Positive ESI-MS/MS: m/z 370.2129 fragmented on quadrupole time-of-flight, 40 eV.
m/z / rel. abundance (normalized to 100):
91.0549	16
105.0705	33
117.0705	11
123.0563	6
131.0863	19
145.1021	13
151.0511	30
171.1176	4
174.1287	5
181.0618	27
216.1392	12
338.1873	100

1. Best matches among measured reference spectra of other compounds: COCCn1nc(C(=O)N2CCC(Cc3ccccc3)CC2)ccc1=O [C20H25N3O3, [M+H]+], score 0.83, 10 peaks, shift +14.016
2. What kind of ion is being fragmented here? [M+H]+
3. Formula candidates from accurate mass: C21H27N3O3 (+1.0 ppm), C15H29F2N3O5 (-5.2 ppm), C9H24F5N9O (+8.7 ppm), C18H28F5NO (-9.4 ppm); 46 CHNOPSFCl formulas within 10 ppm
4. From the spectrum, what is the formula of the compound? C21H27N3O3
5. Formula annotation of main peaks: 338.1873 C20H24N3O2+, 151.0511 C7H7N2O2+, 105.0705 C8H9+
6. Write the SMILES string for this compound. c1cccc(C2(C)CCCN(C(=O)c3ccc(=O)n(CCOC)n3)CC2)c1
